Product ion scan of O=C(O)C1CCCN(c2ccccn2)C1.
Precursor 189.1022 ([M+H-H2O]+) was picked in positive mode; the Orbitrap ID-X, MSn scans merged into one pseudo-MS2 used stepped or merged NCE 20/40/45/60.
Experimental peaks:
MZ,relative abundance (%),Annotation
51.023,6,C4H3+
53.038,2,C4H5+
65.038,2,C5H5+
67.054,10,C5H7+
78.034,6,C5H4N+
94.065,3,C6H8N+
96.044,25,C5H6NO+
107.060,11,C6H7N2+
116.049,2,C8H6N+
119.060,14,C7H7N2+
121.076,6,C7H9N2+
133.076,24,C8H9N2+
134.060,2,
161.107,35,C10H13N2+
171.092,4,C11H11N2+
189.102,100,C11H13N2O+
